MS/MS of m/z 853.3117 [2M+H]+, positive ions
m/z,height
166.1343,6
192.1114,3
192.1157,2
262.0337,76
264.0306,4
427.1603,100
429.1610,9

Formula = C22H23FN4O2S
Smiles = Cc1cc(NC(=O)c2cccc(F)c2)sc1C(=O)N1CCCC(c2ccnn2C)C1
Instrument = Bruker timsTOF Pro 2
Collision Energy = 20/40/60 eV combined
Ccs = 287.8
